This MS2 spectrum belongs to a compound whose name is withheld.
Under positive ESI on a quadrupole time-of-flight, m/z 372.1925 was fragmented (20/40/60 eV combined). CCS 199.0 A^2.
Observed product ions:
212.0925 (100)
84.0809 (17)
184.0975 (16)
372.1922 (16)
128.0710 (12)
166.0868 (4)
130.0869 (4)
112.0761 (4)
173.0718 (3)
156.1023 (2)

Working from [M+H]+: M = 372.1925 - 1.0073 = 371.1852 Da.
Mass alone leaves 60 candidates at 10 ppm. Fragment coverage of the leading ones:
C15H28F3N3O2S -0.6 ppm, 96%
C17H26FN3O5 -1.1 ppm, 98%
C20H25N3O4 +1.9 ppm, 100%
C18H30NO5P -2.5 ppm, 98%
C19H30ClNO4 -3.0 ppm, 98%
Fragments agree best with C20H25N3O4, which has 10 rings plus double bonds and a +1.9 ppm error.
Observed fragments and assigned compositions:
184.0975 C9H14NO3+, loss of C11H12N2O
166.0868 C9H12NO2+, loss of C11H14N2O2
130.0869 C6H12NO2+, loss of C14H14N2O2
128.0710 C6H10NO2+, loss of C14H16N2O2
84.0809 C5H10N+, loss of C15H16N2O4
Likely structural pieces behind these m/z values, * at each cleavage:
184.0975 *CCC(=O)N1CCC(C)(C(=O)O)C1
166.0868 *CCC(=O)N1CCC(C)(C(*)=O)C1
130.0869 *N1CCC(C)(C(=O)O)C1
128.0710 *N1CCC(C)(C(=O)O)C1
Confirmed: CC(C)c1ccc(-c2noc(CCC(=O)N3CCC(C)(C(=O)O)C3)n2)cc1 (C20H25N3O4).
